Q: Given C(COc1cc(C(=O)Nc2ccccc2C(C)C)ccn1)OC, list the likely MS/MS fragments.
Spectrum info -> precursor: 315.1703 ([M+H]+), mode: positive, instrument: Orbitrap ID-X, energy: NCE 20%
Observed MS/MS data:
m/z 257.1287 ... 999 = C15H17N2O2+; 315.1706 ... 454 = C18H23N2O3+; 59.0489 ... 286 = C3H7O+; 215.0817 ... 172 = C12H11N2O2+; 283.1449 ... 169 = C17H19N2O2+; 212.1184 ... 27; 273.1240 ... 25 = C15H17N2O3+
